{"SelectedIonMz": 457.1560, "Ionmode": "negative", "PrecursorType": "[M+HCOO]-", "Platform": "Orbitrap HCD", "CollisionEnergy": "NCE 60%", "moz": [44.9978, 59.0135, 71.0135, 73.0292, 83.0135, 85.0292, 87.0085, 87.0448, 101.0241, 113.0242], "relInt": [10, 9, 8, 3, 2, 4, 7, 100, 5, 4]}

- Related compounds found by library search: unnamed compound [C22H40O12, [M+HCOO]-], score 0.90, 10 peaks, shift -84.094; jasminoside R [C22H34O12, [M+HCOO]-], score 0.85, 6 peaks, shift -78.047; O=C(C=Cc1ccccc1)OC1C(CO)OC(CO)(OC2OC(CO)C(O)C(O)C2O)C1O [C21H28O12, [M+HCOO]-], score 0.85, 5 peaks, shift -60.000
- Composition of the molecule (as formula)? C16H28O12
- Assigned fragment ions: 113.0242 C5H5O3-, 101.0241 C4H5O3-, 87.0448 C4H7O2-, 87.0085 C3H3O3-, 85.0292 C4H5O2-, 71.0135 C3H3O2-, 59.0135 C2H3O2-, 44.9978 CHO2-
- Diagnostic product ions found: 113.0242 = hexuronic-acid or hexose ring fragment; 59.0135 = acetate or sugar cross-ring ion
- What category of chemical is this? Organic oxygen compounds > Organooxygen compounds > Carbohydrates and carbohydrate conjugates
- Notes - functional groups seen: ester, alcohol, glycoside
- Proposed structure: CC(C)C(=O)OC1C(O)C(CO)OC(OC2OC(CO)C(O)C(O)C2O)C1O
- Structure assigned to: alpha-D-Glucopyranoside, alpha-D-glucopyranosyl, 3-(2-methylpropanoate)
